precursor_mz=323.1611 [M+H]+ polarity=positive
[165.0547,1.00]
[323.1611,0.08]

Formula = C16H22N2O5
Fragments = 165.0547 C9H9O3+
Groups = carboxylic acid, amide, methoxy, tertiary amine, benzene ring, piperazine
Smiles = c1(C(=O)N2CCN(C(C)C(=O)O)CC2)cccc(OC)c1OC
Instrument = Orbitrap ID-X
Collision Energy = NCE 20%
